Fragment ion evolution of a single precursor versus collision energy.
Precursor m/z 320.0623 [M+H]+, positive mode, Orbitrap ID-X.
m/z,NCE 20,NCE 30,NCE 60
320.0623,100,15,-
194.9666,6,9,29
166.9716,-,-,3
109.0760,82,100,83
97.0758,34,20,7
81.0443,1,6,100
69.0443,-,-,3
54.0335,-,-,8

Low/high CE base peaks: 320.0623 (C15H15ClN3OS+) / 81.0443 (C4H5N2+).
Fragments: 194.9666 C9H4ClOS+; 109.0760 C6H9N2+; 97.0758 C5H9N2+; 81.0443 C4H5N2+
Formula: C15H14ClN3OS
Smiles: CCn1cc(CNC(=O)c2sc3ccccc3c2Cl)cn1
